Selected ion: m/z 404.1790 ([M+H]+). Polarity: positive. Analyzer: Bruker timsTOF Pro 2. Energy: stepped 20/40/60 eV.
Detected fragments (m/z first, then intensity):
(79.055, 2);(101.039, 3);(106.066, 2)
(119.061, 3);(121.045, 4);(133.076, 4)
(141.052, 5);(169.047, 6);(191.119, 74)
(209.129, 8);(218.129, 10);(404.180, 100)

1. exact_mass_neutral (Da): 403.1707
2. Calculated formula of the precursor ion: C21H24F2N3O3+
3. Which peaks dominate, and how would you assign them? 218.129 C12H16N3O+, 169.047 C9H7F2O+, 141.052 C8H7F2+
4. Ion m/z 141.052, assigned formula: C8H7F2+
5. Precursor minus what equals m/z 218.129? C9H8F2O2
6. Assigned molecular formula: C21H23F2N3O3
7. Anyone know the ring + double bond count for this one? 11
8. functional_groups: amide, aniline nitrogen, benzene ring, pyridine, morpholine, aryl fluoride
9. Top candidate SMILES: CC1CN(c2ccnc(C(=O)NC3COc4c(F)cc(F)cc4C3)c2)CC(C)O1
